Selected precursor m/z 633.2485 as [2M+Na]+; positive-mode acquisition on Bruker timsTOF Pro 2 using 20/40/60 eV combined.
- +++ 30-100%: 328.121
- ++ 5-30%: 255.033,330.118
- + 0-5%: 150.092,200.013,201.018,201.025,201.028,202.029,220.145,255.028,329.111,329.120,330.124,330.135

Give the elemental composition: C14H19N5OS
Which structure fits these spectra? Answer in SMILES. CCN(CC)C(=O)C(C)Sc1n[nH]c(-c2ccccn2)n1
